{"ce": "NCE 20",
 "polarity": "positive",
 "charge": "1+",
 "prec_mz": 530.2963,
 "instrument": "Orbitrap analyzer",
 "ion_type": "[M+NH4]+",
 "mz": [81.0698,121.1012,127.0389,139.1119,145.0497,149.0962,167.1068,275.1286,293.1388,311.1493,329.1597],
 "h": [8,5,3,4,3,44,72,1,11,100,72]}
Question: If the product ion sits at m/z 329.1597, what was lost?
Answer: C10H19NO3
Question: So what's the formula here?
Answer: C26H40O10
Question: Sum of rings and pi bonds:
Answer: 7
Question: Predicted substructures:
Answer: ester, alcohol, glycoside
Question: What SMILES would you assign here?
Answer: C(=O)(OCC1OC(OC(=O)C2=CCC(C(C)(C)O)CC2)C(O)C(O)C1O)C1=CCC(C(C)(C)O)CC1
Question: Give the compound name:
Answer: Cuniloside B
